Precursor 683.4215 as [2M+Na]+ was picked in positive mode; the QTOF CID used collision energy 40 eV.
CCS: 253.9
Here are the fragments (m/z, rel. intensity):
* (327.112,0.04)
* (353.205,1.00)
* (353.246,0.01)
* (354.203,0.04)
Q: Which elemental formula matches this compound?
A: C17H26N6O
